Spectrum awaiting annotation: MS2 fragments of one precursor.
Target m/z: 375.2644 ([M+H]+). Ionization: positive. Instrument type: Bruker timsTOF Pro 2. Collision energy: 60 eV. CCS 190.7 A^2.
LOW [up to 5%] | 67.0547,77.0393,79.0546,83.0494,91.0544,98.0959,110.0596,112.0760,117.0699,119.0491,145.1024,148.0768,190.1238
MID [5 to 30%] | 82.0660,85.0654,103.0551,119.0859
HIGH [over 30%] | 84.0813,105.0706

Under [M+H]+, neutral M equals 375.2644 - 1.0073 = 374.2571 Da.
Accurate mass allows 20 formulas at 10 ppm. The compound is C22H34N2O3 (+0.5 ppm, 7 rings plus double bonds).
Main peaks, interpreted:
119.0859 C9H11+, loss of C13H24N2O3
105.0706 C8H9+, loss of C14H26N2O3
103.0551 C8H7+, loss of C14H28N2O3
85.0654 C5H9O+, loss of C17H26N2O2
84.0813 C5H10N+, loss of C17H25NO3; tetrahydropyridinium (piperidine type)
82.0660 C5H8N+, loss of C17H27NO3
79.0546 C6H7+, loss of C16H28N2O3
77.0393 C6H5+, loss of C16H30N2O3; phenyl
Solution: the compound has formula C22H34N2O3 and SMILES Cc1ccc(C(C)(C)CNC(=O)N2CCC(OCC3CCCO3)CC2)cc1.
